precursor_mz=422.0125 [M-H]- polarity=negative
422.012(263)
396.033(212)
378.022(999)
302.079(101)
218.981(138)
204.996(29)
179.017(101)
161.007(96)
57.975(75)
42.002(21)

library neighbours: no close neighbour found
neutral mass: 423.0211
formula: C19H12F3NO3S2
fragments: 378.022 C18H11F3NOS2-, 302.079 C17H11F3NO-, 179.017 C9H7O2S-, 161.007 C9H5OS-, 57.975 CNS-
name: CY-09
smiles: O=C(O)c1ccc(C=C2SC(=S)N(Cc3cccc(C(F)(F)F)c3)C2=O)cc1
instrument: Orbitrap ID-X
collision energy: 20% (normalized)
